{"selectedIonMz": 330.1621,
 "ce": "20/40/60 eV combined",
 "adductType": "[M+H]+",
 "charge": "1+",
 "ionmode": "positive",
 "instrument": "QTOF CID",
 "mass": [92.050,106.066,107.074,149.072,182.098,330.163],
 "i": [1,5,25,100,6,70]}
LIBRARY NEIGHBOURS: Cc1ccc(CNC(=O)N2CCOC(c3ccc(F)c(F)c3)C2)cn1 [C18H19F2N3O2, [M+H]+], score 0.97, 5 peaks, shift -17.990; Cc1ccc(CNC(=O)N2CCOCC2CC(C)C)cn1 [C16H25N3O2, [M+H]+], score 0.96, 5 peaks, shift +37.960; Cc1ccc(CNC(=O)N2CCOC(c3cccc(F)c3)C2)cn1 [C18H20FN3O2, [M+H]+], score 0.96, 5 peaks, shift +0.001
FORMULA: C18H20FN3O2
FRAGMENTS: 182.098 C10H13FNO+; 107.074 C7H9N+
SMILES: Cc1ccc(CNC(=O)N2CCOC(c3ccccc3F)C2)cn1
